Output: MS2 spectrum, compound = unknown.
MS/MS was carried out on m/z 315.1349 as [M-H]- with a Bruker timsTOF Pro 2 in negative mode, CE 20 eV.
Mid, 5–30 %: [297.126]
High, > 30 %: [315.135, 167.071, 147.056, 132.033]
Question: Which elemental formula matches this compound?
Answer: C17H20N2O4
Question: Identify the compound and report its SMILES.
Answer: COc1ccc(C#N)cc1NC(=O)CC1(C(=O)O)CCCCC1
